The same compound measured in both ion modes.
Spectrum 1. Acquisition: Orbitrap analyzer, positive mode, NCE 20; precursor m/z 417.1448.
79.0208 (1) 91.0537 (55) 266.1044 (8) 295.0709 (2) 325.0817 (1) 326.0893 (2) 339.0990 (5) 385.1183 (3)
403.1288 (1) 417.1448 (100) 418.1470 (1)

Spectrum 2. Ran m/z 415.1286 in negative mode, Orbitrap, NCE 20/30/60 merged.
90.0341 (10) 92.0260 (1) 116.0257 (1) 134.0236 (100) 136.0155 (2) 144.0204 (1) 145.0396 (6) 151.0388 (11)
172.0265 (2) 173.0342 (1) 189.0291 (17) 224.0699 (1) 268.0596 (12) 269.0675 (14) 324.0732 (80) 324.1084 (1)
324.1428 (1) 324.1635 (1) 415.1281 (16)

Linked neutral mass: 416.1375 from 417.1448 as [M+H]+; 416.1359 from 415.1286 as [M-H]-
Q: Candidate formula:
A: C24H20N2O5
Q: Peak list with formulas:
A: from the [M-H]- precursor, 324.0732 C17H12N2O5-; 189.0291 C9H5N2O3-; 151.0388 C8H7O3-; 145.0396 C8H5N2O-
Q: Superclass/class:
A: Organoheterocyclic compounds > Azoles > Pyrazoles
Q: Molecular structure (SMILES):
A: COC(=O)c1ccc(Oc2cn[nH]c2-c2ccc(OCc3ccccc3)cc2O)cc1
